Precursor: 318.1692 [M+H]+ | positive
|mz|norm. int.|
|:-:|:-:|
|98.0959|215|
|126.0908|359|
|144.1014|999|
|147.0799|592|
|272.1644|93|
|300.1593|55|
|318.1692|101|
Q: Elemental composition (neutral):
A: C18H23NO4
Q: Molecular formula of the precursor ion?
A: C18H24NO4+
Q: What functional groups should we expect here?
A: carboxylic acid, amide, benzene ring, piperidine
Q: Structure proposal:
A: OC(=O)C1CC(C)CN(C(=O)Cc2ccc3c(c2)CCCO3)C1
Q: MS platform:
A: Orbitrap ID-X
Q: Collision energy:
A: NCE 30%
